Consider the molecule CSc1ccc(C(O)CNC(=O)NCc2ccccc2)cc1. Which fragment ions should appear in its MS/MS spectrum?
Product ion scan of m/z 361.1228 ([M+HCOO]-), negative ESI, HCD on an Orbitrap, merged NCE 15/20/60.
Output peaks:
strong [over 30%] at m/z 44.9976.
medium [5 to 30%] at m/z 165.0373, 208.0430, 315.1171.
weak [up to 5%] at m/z 41.9980, 137.0058, 149.0715, 361.1229.
